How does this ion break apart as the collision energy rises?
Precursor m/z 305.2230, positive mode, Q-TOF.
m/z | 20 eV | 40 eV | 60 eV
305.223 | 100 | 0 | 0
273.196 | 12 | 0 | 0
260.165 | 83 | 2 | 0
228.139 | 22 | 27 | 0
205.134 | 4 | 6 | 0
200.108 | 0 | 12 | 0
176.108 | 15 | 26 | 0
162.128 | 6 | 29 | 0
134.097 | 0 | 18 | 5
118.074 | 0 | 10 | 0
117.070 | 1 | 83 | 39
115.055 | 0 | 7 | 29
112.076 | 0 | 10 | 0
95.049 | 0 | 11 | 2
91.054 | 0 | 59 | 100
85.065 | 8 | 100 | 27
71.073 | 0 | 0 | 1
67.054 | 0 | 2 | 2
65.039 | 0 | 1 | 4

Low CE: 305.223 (C18H29N2O2+) most intense. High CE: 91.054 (C7H7+) most intense.
ADDUCT: [M+H]+
FORMULA: C18H28N2O2
SMILES: COC1(CC(=O)NC(Cc2ccccc2)CN(C)C)CCC1
